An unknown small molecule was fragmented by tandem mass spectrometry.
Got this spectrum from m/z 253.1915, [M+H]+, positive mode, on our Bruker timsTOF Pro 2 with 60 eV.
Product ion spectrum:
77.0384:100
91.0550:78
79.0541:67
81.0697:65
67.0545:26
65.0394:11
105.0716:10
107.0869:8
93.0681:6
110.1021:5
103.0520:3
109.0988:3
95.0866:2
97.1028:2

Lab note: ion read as [M+H]+, so M = 253.1915 - 1.0073 = 252.1842 Da.
With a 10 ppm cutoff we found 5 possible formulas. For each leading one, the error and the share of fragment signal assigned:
C14H24N2O2 +1.8 ppm, 98%
C11H25FN2O3 -2.8 ppm, 2%
C7H21FN8O +7.9 ppm, 6%
The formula C14H24N2O2 best accounts for the observed fragments, at +1.8 ppm and RDBE 4.
The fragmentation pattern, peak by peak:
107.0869 C8H11+, loss of C6H14N2O2
105.0716 C8H9+, loss of C6H16N2O2
91.0550 C7H7+, loss of C7H18N2O2
81.0697 C6H9+, loss of C8H16N2O2
79.0541 C6H7+, loss of C8H18N2O2
77.0384 C6H5+, loss of C8H20N2O2
67.0545 C5H7+, loss of C9H18N2O2
65.0394 C5H5+, loss of C9H20N2O2
Record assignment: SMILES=O=C(NC1CC1)NC1CCC2(CCOCC2)CC1; formula=C14H24N2O2
